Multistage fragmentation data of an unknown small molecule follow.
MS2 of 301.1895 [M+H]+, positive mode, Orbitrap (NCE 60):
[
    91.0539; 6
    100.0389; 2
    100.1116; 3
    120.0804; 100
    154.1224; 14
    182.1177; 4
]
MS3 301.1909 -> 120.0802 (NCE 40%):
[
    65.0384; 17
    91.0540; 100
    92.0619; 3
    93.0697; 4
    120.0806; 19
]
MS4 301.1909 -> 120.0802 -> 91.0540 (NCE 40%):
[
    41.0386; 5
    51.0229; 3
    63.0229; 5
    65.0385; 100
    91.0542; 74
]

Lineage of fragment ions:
C18H25N2O2+ -(C10H15NO2)-> C8H10N+ -(CH3N)-> C7H7+
{"formula": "C18H24N2O2", "smiles": "Cc1ccccc1N1CC(C(=O)N2CCCCCC2)CC1=O", "name": "4-(azepan-1-ylcarbonyl)-1-(2-methylphenyl)pyrrolidin-2-one"}
